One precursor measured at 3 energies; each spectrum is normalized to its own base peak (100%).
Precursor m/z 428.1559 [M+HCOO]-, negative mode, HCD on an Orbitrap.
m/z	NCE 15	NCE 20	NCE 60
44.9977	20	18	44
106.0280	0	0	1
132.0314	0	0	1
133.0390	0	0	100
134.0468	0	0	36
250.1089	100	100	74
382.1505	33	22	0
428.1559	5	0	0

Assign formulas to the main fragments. 382.1505 C19H20N5O4-, 134.0468 C5H4N5-, 133.0390 C5H3N5-
What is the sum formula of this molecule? C19H21N5O4
To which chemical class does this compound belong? Nucleosides, nucleotides, and analogues > Purine nucleosides
Structure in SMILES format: C1(CO)OC(n2cnc3c(NC4CCc5ccccc54)ncnc32)C(O)C1O
